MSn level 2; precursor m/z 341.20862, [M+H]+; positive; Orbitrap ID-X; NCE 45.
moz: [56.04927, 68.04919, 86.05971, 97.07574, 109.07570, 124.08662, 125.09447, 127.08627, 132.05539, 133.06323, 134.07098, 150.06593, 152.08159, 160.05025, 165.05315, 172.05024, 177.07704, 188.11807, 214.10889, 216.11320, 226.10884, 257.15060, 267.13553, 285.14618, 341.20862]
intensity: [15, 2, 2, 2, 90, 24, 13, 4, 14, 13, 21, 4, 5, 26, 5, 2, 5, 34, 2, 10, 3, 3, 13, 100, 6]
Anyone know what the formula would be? C18H24N6O
Does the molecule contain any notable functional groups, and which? amide; pyridine; pyrazole
Assigned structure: CCC(C)n1ncc2c(C(=O)Nc3c(C)nn(C)c3C)cc(C)nc21
